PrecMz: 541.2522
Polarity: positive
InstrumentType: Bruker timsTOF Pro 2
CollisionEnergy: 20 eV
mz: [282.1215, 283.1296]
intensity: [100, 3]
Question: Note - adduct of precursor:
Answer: [2M+Na]+
Question: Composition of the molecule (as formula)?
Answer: C14H17N3O2
Question: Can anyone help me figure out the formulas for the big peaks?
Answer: 282.1215 C14H17N3NaO2+
